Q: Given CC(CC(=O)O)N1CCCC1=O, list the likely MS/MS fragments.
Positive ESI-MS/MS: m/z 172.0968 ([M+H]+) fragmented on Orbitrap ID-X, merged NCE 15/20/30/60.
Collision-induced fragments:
41.038 / 6 <C3H5+>; 44.049 / 2 <C2H6N+>; 69.033 / 41 <C4H5O+>; 84.080 / 7 <C5H10N+>; 86.060 / 11 <C4H8NO+>; 112.075 / 100 <C6H10NO+>; 154.086 / 26 <C8H12NO2+>; 172.097 / 4 <C8H14NO3+>
